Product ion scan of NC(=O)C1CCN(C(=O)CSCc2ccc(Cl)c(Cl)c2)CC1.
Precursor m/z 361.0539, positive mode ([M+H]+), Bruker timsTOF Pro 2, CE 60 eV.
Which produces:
#m/z;Abund;annotation
84.080;11;C5H10N+
89.038;8;C7H5+
94.065;4;C6H8N+
112.076;13;C6H10NO+
123.000;21;C7H4Cl+
124.007;12;C7H5Cl+
132.962;4;
158.977;100;C7H5Cl2+
Ion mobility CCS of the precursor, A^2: 172.4
